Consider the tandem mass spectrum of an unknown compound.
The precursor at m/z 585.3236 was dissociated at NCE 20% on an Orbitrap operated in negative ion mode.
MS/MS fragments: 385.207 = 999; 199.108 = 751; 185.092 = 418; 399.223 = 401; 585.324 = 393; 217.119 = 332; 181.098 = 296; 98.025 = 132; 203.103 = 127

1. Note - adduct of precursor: [M-H]-
2. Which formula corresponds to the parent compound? C26H46N6O9
3. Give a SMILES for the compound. O=C1CCC(=O)N(O)CCCCCNC(=O)CCC(=O)N(O)CCCCNC(=O)CCC(=O)N(O)CCCCCN1
4. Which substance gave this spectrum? desmethylenylnocardamine
